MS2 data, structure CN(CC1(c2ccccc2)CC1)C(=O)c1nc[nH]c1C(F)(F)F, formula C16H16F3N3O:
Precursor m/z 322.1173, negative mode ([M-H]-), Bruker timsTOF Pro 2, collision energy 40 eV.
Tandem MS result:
104.026, 224 <C5H2N3->; 132.020, 326; 134.009, 681 <C4HF3N2->; 135.017, 1000 <C4H2F3N2->; 138.010, 150; 148.025, 537; 152.027, 917 <C6H3FN3O->; 162.005, 246 <C5HF3N2O->; 172.033, 185 <C6H4F2N3O->; 192.039, 309 <C6H5F3N3O->; 225.084, 157; 322.118, 774 <C16H15F3N3O->
Ion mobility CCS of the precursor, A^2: 169.7
